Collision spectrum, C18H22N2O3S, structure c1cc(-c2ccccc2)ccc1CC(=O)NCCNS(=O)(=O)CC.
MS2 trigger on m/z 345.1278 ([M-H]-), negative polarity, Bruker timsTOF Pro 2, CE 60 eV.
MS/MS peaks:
major | 64.971	91.982	123.024
moderate | 63.963	78.973	79.982	105.013	108.012	151.053	167.086
minor | 75.987	122.016	193.063	193.069
Ion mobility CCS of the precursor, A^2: 187.9
